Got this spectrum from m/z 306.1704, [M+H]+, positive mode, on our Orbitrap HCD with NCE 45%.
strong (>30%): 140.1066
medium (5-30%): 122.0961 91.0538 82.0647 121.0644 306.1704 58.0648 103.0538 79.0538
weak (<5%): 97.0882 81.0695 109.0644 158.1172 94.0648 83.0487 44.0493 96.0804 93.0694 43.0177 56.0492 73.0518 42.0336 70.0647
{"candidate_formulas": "C10H23N7O2S (-0.9 ppm), C17H23NO4 (+1.4 ppm), C14H24FNO5 (-2.4 ppm), C10H20F5N5 (-2.5 ppm), C18H19N5 (-3.0 ppm); 8 CHNOPSFCl formulas within 5 ppm", "formula": "C17H23NO4", "diagnostic_ions": "91.0538 = benzyl/tropylium", "class": "Alkaloids and derivatives > Tropane alkaloids", "np_class": "Alkaloids > Ornithine alkaloids", "name": "anisodamine", "smiles": "CN1C2CC(OC(=O)C(CO)c3ccccc3)CC1C(O)C2"}
